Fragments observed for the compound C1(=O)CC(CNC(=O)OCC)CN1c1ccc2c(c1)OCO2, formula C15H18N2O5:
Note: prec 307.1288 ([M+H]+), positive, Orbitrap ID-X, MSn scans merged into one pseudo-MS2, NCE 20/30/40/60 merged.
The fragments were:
Strong, 30-100%: 261.0867, 307.1285 | Medium, 5-30%: 55.0178, 137.0472, 203.0815, 218.0812, 231.0764, 235.1076
